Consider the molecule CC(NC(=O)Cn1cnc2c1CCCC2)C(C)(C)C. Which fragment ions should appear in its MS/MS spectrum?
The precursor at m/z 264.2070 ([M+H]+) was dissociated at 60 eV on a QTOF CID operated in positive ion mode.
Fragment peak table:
77.0400 | 3
79.0554 | 7
80.0503 | 3
81.0459 | 16
81.0582 | 3
94.0541 | 4
94.0662 | 4
95.0614 | 18
96.0821 | 4
107.0612 | 8
108.0691 | 21
108.0813 | 6
121.0764 | 3
123.0927 | 96
135.0925 | 100
152.0826 | 6
163.0872 | 7
180.1141 | 11
